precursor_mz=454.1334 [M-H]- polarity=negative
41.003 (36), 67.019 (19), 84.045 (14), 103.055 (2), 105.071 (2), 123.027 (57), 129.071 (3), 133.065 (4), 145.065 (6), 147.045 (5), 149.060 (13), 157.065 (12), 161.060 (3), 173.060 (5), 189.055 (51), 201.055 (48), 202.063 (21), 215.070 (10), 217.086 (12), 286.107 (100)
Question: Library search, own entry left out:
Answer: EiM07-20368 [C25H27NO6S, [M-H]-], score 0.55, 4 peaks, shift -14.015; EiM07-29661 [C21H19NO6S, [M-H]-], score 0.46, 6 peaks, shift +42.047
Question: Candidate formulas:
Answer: C14H30ClNO13 (+0.2 ppm), C11H24F3N7O7S (-0.7 ppm), C24H25NO6S (+0.9 ppm), C33H17N3 (-3.5 ppm); 129 CHNOPSFCl formulas within 5 ppm
Question: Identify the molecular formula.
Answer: C24H25NO6S
Question: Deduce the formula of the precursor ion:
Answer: C24H24NO6S-
Question: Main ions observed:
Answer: 286.107 C16H16NO4-, 189.055 C11H9O3-, 123.027 C7H7S-
Question: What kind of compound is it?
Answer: Organic acids and derivatives / Carboxylic acids and derivatives
Question: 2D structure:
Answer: Cc1c(CCC(=O)NC(CSCc2ccccc2)C(=O)O)c(=O)oc2c(C)c(O)ccc12
Question: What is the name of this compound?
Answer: EiM07-29140
Question: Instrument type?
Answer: Orbitrap ID-X, MSn scans merged into one pseudo-MS2
Question: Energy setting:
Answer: merged NCE 20/30/40/60
